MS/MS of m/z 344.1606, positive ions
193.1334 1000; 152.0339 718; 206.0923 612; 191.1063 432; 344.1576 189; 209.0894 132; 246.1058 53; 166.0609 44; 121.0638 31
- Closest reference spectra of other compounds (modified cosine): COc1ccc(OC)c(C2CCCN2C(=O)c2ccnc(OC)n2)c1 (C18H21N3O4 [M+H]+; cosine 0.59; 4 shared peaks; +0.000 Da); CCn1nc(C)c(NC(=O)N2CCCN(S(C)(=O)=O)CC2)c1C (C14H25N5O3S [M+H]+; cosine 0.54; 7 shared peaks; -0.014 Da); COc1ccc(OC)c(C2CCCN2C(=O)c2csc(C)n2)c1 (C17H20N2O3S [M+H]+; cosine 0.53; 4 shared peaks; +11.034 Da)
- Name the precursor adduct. [M+H]+
- Neutral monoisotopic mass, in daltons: 343.1532
- Formulas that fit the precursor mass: C18H21N3O4 (+0.3 ppm), C16H23F2N3OS (+1.0 ppm), C11H27ClN5O3P (-2.0 ppm), C13H21F4N3O3 (+4.1 ppm); 27 CHNOPSFCl formulas within 5 ppm
- Proposed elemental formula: C18H21N3O4
- Deduced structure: [nH]1cc(C(=O)N2CCN(c3cccc(OC)c3)CC2)c(OC)cc1=O
- Known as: 4-methoxy-5-[4-(3-methoxyphenyl)piperazine-1-carbonyl]-1,2-dihydropyridin-2-one
- Which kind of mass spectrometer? Orbitrap ID-X
- Energy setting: 20% (normalized)
